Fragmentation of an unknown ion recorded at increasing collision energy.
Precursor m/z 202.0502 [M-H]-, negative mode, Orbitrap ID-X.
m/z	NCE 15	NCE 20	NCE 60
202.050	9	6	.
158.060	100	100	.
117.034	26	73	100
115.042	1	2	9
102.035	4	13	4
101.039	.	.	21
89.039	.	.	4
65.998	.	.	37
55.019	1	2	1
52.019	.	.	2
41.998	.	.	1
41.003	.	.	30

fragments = 158.060 C10H8NO-, 65.998 C3NO-
formula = C11H9NO3
smiles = Cc1noc(-c2ccccc2)c1C(=O)O
